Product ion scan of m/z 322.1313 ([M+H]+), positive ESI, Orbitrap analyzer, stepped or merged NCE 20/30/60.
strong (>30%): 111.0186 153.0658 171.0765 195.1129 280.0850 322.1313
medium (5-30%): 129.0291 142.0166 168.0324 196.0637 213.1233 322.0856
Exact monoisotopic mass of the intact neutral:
321.1244
Formula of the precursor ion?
C16H21ClN3O2+
Peak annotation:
280.0850 C13H15ClN3O2+, 195.1129 C10H15N2O2+, 153.0658 C7H9N2O2+
What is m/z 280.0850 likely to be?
C13H15ClN3O2+
Name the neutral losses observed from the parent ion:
C3H6 (propene) to 280.0850
Deduce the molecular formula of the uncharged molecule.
C16H20ClN3O2
How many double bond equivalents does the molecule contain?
8
What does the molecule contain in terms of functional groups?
amide, benzene ring, pyrazole, aryl chloride
Structure, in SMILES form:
CCCOc1nn(CCC)cc1C(=O)Nc1ccccc1Cl
